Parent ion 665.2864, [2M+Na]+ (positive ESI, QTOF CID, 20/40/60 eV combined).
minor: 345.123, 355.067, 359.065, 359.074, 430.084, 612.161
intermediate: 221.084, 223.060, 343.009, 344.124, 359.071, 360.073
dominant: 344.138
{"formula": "C19H19N3O2"}
